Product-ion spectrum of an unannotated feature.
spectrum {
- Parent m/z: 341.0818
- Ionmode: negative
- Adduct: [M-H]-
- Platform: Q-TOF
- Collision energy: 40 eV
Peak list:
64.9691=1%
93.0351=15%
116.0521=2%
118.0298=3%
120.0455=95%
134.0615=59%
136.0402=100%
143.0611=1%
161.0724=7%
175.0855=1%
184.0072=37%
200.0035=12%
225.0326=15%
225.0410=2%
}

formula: C14H18N2O6S
smiles: CC1(C)CN(S(=O)(=O)c2ccc(C(N)=O)cc2)C(C(=O)O)CO1
